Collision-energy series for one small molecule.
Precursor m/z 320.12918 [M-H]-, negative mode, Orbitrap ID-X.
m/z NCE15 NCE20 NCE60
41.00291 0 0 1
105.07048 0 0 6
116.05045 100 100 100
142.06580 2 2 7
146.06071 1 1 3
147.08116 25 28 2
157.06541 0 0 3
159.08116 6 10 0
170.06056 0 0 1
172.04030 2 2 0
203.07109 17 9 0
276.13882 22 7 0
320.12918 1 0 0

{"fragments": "276.13882 C19H18NO-, 203.07109 C12H11O3-, 147.08116 C10H11O-, 116.05045 C8H6N-", "formula": "C20H19NO3", "smiles": "Cc1ccc(C(=O)CC(C(=O)O)c2c[nH]c3ccccc23)c(C)c1", "name": "Auxinole"}
